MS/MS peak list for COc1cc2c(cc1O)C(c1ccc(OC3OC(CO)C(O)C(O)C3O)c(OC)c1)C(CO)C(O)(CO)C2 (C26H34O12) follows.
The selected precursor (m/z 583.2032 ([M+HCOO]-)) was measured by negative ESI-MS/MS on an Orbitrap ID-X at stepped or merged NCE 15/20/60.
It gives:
#Mass | norm. int. (%)
108.0215 | 5
109.0294 | 4
175.0396 | 3
189.0552 | 11
203.0708 | 10
241.0496 | 9
255.0651 | 4
256.0728 | 16
257.0806 | 15
271.0963 | 2
283.0960 | 2
294.0880 | 4
297.0750 | 6
311.0908 | 5
312.0983 | 6
315.0855 | 3
345.0955 | 7
360.1187 | 12
375.1424 | 100
537.1957 | 9
